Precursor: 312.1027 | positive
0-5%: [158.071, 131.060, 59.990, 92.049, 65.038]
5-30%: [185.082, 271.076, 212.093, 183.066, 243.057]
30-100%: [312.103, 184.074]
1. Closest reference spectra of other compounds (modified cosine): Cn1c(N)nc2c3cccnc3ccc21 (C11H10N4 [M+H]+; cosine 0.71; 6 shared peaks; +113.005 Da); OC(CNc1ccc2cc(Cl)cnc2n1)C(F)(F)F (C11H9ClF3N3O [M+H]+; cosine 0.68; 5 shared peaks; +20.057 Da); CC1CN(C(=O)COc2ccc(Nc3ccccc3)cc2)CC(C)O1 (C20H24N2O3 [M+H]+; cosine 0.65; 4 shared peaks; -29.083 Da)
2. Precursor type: [M+H]+
3. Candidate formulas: C14H13N7S (+0.4 ppm), C21H13NO2 (+2.6 ppm), C11H14FN7OS (-3.3 ppm), C9H17N3O9 (-3.4 ppm); 25 CHNOPSFCl formulas within 5 ppm
4. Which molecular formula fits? C14H13N7S
5. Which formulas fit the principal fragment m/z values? 271.076 C12H11N6S+, 243.057 C11H9N5S+, 158.071 C9H8N3+
6. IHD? 12
7. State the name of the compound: 4-(6-methyl-7H-[1,2,4]triazolo[3,4-b][1,3,4]thiadiazin-3-yl)-1-phenyl-1H-pyrazol-5-ylamine
8. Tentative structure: CC1=Nn2c(nnc2-c2cnn(-c3ccccc3)c2N)SC1
9. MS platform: Orbitrap ID-X, MSn scans merged into one pseudo-MS2
10. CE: stepped or merged NCE 20/40/45/60
